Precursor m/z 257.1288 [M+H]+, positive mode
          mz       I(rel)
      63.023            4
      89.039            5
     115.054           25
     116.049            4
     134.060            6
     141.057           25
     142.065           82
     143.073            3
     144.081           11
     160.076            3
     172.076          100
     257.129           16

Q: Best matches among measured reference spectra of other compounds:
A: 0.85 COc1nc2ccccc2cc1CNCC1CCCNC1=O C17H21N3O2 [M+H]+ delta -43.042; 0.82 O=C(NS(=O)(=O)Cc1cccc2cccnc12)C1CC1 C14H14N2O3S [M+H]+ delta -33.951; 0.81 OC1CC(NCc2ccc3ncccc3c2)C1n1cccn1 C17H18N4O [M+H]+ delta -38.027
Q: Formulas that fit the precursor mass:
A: C7H18ClFN6O (+0.2 ppm), C6H18FN6O2P (+0.9 ppm), C15H16N2O2 (+1.4 ppm), C9H22Cl2N4 (-2.5 ppm); 10 CHNOPSFCl formulas within 5 ppm
Q: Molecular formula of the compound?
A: C15H16N2O2
Q: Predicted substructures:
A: amide; methoxy; benzene ring; pyridine
Q: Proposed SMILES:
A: O(C)c1ccc2cccnc2c1CNC(=O)C1CC1
Q: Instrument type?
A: Orbitrap ID-X, MSn scans merged into one pseudo-MS2
Q: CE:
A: merged NCE 20/30/40/60
